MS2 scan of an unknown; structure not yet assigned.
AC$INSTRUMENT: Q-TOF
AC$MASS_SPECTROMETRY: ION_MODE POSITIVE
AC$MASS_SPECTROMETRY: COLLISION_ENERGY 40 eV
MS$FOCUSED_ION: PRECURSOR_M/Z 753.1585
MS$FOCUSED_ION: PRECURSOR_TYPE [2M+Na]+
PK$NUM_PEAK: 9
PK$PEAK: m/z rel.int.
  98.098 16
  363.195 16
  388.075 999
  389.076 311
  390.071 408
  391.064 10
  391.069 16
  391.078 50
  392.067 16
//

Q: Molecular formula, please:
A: C18H20ClNO3S
Q: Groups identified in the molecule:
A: methoxy; sulfonamide; benzene ring; pyrrolidine; aryl chloride
Q: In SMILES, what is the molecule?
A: COc1ccccc1C1CCN(S(=O)(=O)c2cc(Cl)ccc2C)C1
